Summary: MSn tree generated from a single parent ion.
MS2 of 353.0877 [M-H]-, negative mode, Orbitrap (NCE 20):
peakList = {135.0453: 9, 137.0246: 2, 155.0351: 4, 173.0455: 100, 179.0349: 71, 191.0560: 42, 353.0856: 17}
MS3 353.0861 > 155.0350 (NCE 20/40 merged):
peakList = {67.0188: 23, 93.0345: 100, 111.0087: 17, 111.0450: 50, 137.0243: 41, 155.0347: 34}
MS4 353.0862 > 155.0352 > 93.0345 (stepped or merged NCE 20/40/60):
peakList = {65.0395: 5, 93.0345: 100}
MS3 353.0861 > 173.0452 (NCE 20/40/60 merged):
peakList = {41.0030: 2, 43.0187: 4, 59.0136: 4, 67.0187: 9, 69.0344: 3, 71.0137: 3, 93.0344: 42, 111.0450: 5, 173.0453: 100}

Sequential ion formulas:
C16H17O9- -(C9H10O5)-> C7H7O4- -(CH2O3)-> C6H5O-
C16H17O9- -(C9H8O4)-> C7H9O5-
What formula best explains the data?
C16H18O9
Compound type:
Organic oxygen compounds > Organooxygen compounds > Alcohols and polyols
Identify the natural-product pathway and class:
Shikimates and Phenylpropanoids; Phenylpropanoids (C6-C3)
Structure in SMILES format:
c1(C=CC(=O)OC2C(O)CC(O)(C(=O)O)CC2O)ccc(O)c(O)c1
Documented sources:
Prunus domestica, Morus alba, Cynara cardunculus, Coffea canephora and others
